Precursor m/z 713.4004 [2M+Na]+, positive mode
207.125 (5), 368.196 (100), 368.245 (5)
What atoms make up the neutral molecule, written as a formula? C19H27N3O3
Instrument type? Bruker timsTOF Pro 2
CE: 60 eV
CCS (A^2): 260.3
